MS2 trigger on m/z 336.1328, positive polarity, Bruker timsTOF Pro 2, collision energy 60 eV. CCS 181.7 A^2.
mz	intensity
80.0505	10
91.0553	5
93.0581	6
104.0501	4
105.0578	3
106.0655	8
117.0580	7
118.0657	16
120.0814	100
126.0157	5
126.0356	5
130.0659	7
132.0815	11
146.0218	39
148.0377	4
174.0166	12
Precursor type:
[M+H]+
What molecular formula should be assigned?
C17H16F3N3O
Proposed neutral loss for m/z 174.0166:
C10H14N2
Structure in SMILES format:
c1cc(C(F)(F)F)c(C(=O)N2CCC(c3ccncc3)CC2)cn1
